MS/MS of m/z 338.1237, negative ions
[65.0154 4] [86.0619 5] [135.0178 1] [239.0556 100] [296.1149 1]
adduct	[M-H]-
formula	C15H16F3N5O
precursor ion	C15H15F3N5O-
fragments	239.0556 C10H6F3N4-, 86.0619 C4H8NO-
groups	amide, pyridine, pyrimidine, trifluoromethyl
name	N,N-dimethyl-3-{[2-(pyridin-3-yl)-6-(trifluoromethyl)pyrimidin-4-yl]amino}propanamide
smiles	CN(C)C(=O)CCNc1cc(C(F)(F)F)nc(-c2cccnc2)n1
instrument	Bruker timsTOF Pro 2
collision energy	40 eV
ccs	176.0
